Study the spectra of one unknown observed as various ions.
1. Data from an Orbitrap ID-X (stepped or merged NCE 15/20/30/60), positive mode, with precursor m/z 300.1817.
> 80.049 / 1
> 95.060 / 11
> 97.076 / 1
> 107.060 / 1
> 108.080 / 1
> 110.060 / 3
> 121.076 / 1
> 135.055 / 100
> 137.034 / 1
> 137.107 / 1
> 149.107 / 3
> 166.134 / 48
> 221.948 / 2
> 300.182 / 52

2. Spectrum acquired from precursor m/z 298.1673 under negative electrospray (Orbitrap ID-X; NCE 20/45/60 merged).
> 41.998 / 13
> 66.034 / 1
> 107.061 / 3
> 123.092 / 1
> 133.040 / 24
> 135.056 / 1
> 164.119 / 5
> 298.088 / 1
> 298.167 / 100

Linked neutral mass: 299.1744 from 300.1817 as [M+H]+, 299.1746 from 298.1673 as [M-H]-
Which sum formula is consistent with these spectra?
C16H21N5O
Peak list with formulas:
from the [M-H]- precursor, 164.119 C9H14N3-, 133.040 C7H5N2O-, 41.998 CNO-
SMILES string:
Cc1cc(NC(=O)N2CCC(Cc3cnn(C)c3)C2)ccn1
